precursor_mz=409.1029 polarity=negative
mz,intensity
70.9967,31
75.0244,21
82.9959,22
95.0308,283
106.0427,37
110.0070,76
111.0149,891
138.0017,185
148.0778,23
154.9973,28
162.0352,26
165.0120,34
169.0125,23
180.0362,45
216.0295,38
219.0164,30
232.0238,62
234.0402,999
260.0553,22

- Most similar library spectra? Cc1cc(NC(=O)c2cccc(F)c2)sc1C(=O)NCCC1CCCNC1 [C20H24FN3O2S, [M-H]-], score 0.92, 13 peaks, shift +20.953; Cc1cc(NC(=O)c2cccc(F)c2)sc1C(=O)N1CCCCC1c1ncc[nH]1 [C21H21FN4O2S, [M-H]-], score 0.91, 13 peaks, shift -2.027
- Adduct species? [M-H]-
- What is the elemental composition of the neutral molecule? C22H19FN2O3S
- Peak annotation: 234.0402 C12H9FNOS-; 232.0238 C12H7FNOS-; 216.0295 C12H7FNS-; 180.0362 C8H8N2OS-; 138.0017 C6H4NOS-; 111.0149 C5H5NS-; 110.0070 C5H4NS-; 95.0308 C6H4F-
- Double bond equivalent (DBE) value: 14
- Structure, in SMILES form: C1CN(C(=O)c2sc(NC(=O)c3cccc(F)c3)cc2C)Cc2ccccc2O1
- Instrument: Bruker timsTOF Pro 2
- Which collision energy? 60 eV
- CCS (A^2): 200.4
